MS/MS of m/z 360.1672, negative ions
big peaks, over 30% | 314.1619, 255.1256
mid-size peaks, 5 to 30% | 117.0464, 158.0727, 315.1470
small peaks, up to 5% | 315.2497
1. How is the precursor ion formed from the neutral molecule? [M+HCOO]-
2. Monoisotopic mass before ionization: 315.1695
3. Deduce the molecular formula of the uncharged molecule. C16H21N5O2
4. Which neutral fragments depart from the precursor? CH2O2 (formic acid from the adduct) to 314.1619
5. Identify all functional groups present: amide; alcohol; tertiary amine; benzene ring; piperidine
6. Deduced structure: NC(=O)CC1(O)CCCN(Cc2nncn2-c2ccccc2)C1
7. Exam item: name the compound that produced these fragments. 2-{3-hydroxy-1-[(4-phenyl-4H-1,2,4-triazol-3-yl)methyl]piperidin-3-yl}acetamide
8. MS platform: Bruker timsTOF Pro 2
9. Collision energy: 20 eV
10. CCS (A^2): 182.1
